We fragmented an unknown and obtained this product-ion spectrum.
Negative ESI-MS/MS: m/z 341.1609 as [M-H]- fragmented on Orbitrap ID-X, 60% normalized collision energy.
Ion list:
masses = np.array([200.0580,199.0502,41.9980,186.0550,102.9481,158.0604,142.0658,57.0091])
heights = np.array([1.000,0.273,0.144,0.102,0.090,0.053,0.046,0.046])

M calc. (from [M-H]-): 341.1609 + 1.0073 = 342.1682 Da
Candidates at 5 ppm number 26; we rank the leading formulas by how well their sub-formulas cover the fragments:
C13H23ClN8O -0.5 ppm, 95%
C18H22N4O3 -3.0 ppm, 95%
C11H22N10OS -5.0 ppm, 95%
Fragment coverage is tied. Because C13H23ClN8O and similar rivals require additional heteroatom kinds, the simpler C18H22N4O3 is chosen (-3.0 ppm; RDBE 10).
Reading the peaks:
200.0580 C11H8N2O2-, loss of C7H13N2O
199.0502 C11H7N2O2-, loss of C7H14N2O
186.0550 C11H8NO2-, loss of C7H13N3O
158.0604 C10H8NO-, loss of C8H13N3O2
142.0658 C10H8N-, loss of C8H13N3O3
57.0091 CHN2O-, loss of C17H20N2O2
41.9980 CNO-, loss of C17H21N3O2; cyanate
Interpreted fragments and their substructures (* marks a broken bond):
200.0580 *NC(=O)c1c(-c2ccccc2)noc1C
199.0502 *NC(=O)c1c(-c2ccccc2)noc1C
186.0550 *C(=O)c1c(-c2ccccc2)noc1C
158.0604 *c1c(-c2ccccc2)noc1C
It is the C18H22N4O3 compound drawn as Cc1onc(-c2ccccc2)c1C(=O)NNC(=O)NC1CCCCC1.
